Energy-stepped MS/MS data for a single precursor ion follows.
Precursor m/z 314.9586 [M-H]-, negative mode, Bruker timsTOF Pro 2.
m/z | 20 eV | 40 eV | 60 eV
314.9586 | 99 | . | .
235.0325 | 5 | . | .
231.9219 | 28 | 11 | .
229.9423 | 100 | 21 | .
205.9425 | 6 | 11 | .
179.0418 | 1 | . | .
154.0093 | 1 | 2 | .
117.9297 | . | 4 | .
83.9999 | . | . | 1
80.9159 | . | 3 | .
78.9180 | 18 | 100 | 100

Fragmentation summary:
231.9219 C7HBrF2NO-, 205.9425 C6H3BrF2N-, 78.9180 Br-
Give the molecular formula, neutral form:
C11H7BrF2N2O2
Structure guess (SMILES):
Cc1cc(C(=O)Nc2cc(F)cc(F)c2Br)on1
